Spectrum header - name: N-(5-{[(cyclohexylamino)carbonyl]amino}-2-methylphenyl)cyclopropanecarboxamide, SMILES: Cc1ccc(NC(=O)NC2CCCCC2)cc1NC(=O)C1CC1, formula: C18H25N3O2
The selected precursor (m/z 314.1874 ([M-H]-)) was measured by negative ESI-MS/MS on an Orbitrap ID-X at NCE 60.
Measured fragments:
'41.998','4.7' (CNO-)
'80.050','7.6' (C5H6N-)
'84.045','33.1' (C4H6NO-)
'104.050','24.4' (C7H6N-)
'108.045','11.4' (C6H6NO-)
'121.076','34.1' (C7H9N2-)
'147.056','9.3' (C8H7N2O-)
'171.092','9.1' (C11H11N2-)
'174.079','19.5' (C10H10N2O-)
'189.102','100.0' (C11H13N2O-)
'215.082','4.3' (C12H11N2O2-)
